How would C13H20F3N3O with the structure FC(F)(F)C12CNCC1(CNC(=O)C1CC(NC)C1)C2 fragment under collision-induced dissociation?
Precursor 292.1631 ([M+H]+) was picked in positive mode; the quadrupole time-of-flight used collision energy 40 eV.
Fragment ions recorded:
{181.0958, 62} [C7H12F3N2+]|{164.0693, 1000} [C7H9F3N+]|{162.0538, 105} [C7H7F3N+]|{152.0690, 53} [C6H9F3N+]|{147.0427, 29} [C7H6F3+]|{144.0629, 144}|{136.0383, 61} [C5H5F3N+]|{127.0367, 35}|{124.0566, 41}|{124.0381, 42} [C4H5F3N+]|{117.0519, 47} [C6H7F2+]|{116.0320, 31}|{115.0365, 44}|{112.0769, 480} [C6H10NO+]|{98.0610, 44} [C5H8NO+]|{97.0453, 62}|{95.0733, 60} [C6H9N+]|{94.0660, 69}|{84.0814, 537} [C5H10N+]|{80.0501, 39}
